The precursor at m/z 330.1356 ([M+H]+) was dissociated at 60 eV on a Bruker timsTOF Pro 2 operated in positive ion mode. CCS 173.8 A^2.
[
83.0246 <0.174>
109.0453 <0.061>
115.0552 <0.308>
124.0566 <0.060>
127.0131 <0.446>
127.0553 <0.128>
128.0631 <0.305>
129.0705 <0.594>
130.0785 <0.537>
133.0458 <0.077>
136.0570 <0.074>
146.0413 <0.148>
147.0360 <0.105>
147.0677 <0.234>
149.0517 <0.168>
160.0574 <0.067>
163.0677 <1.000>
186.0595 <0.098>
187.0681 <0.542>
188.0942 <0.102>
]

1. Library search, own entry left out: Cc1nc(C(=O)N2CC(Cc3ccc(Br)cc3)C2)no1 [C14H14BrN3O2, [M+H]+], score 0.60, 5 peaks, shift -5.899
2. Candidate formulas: C11H17ClFN9 (+1.1 ppm), C16H16FN5O2 (-1.5 ppm), C8H21ClFN9S (-9.1 ppm), C12H20N5O4P (+9.2 ppm); 42 CHNOPSFCl formulas within 10 ppm
3. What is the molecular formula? C16H16FN5O2
4. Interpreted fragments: 187.0681 C11H8FN2+, 186.0595 C11H7FN2+, 163.0677 C9H8FN2+, 149.0517 C8H6FN2+, 147.0360 C8H4FN2+, 146.0413 C9H5FN+, 136.0570 C8H7FN+, 133.0458 C9H6F+
5. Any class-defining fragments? 109.0453 = fluorobenzyl
6. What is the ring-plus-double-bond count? 11
7. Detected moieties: amide, aniline nitrogen, nitrile, benzene ring, pyrrolidine, aryl fluoride
8. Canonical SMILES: C1(NC(C)=O)(c2nc(C)no2)CCN(c2ccc(F)cc2C#N)C1
